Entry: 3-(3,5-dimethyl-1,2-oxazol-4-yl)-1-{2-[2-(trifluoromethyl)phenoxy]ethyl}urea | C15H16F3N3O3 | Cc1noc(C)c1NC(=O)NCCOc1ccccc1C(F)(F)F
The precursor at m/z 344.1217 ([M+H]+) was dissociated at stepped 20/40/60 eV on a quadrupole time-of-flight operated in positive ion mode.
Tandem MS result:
strong (>30%): 86.0603 96.0447 [C5H6NO+] 113.0712 [C5H9N2O+] 166.0668 [C9H9FNO+] 182.0931
medium (5-30%): 72.0447 [C3H6NO+] 91.0543 [C7H7+] 120.0444 141.0664 [C6H9N2O2+] 146.0607 212.0523 [C10H8F2NO2+] 262.0997 324.1160 [C15H16F2N3O3+] 344.1226 [C15H17F3N3O3+]
weak (<5%): 70.0295 [C3H4NO+] 143.0308 [C7H5F2O+]
CCS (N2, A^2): 172.9
